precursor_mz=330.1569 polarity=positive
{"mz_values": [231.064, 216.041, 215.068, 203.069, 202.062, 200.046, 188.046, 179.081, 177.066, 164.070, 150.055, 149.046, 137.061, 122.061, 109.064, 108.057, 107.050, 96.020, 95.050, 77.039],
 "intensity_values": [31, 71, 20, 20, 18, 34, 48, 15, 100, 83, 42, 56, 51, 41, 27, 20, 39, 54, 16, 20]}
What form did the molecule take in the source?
[M+H]+
neutral_monoisotopic_mass:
329.1488
Candidate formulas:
C11H22F3N5OS (-0.3 ppm), C16H19N5O3 (+2.5 ppm), C12H24FNO8 (+3.1 ppm); 41 CHNOPSFCl formulas within 10 ppm
Which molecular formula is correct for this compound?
C16H19N5O3
Substructure-indicative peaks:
77.039 = phenyl
Structure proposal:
COc1ccc(-c2noc(-c3cn(C(C)(C)C)nn3)n2)c(OC)c1
Which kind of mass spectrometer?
Bruker timsTOF Pro 2
Energy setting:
40 eV
CCS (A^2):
187.6
